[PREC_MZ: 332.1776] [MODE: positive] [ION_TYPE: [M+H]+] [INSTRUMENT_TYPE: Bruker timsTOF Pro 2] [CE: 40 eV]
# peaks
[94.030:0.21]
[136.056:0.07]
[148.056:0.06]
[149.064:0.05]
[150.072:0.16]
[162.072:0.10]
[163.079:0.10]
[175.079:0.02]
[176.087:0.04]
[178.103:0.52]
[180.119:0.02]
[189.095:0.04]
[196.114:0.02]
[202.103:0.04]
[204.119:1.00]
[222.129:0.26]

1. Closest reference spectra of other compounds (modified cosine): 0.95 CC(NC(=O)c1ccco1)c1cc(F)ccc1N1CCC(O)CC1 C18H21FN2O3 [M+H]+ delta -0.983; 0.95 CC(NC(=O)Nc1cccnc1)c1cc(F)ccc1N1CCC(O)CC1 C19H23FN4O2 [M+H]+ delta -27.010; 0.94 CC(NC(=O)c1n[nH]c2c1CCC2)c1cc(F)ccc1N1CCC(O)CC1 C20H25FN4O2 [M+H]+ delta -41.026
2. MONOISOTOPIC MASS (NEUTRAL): 331.1696
3. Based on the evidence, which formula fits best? C18H22FN3O2
4. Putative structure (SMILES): CC(NC(=O)c1ccc[nH]1)c1cc(F)ccc1N1CCC(O)CC1
5. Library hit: N-{1-[5-fluoro-2-(4-hydroxypiperidin-1-yl)phenyl]ethyl}-1H-pyrrole-2-carboxamide
